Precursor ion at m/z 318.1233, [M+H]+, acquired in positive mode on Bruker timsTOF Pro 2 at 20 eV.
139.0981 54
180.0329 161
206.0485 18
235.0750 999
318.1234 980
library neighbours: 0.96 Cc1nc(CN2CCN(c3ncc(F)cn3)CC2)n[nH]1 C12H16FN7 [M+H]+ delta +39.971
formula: C14H16ClN7
fragments: 235.0750 C11H12ClN4+, 180.0329 C8H7ClN3+, 139.0981 C6H11N4+
smiles: Cc1nc(CN2CCN(c3ncc(C#N)cc3Cl)CC2)n[nH]1
